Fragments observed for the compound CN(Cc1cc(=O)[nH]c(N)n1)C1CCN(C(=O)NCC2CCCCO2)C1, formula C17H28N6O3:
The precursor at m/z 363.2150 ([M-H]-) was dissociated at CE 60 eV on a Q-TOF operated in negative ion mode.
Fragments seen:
mz_values: [65.0153,83.0268,95.0279,123.0412,123.0440,135.0456,180.1144,222.1365]
intensity_values: [5,6,3,6,9,6,100,20]
ann: ["C3HN2-","C3H3N2O-",null,null,"C7H7O2-",null,"C9H14N3O-","C10H16N5O-"]
CCS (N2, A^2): 186.6
